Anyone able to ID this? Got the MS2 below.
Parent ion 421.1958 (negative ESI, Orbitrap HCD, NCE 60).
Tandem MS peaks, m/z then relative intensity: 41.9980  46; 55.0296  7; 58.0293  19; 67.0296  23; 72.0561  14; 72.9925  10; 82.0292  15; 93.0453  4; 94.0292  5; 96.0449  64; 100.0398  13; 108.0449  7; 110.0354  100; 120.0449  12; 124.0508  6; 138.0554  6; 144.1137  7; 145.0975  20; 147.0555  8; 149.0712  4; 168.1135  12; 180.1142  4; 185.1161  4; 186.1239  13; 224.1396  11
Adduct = [M-H]-
Formula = C17H26N8O5
Class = Organic acids and derivatives / Carboxylic acids and derivatives
Np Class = Carbohydrates; Nucleosides; Pyrimidine nucleos(t)ides
Smiles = CN(CCC(N)CC(=O)NC1C=CC(n2ccc(N)nc2=O)OC1C(=O)O)C(=N)N
Name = Blasticidin S
Main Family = Streptomycetaceae
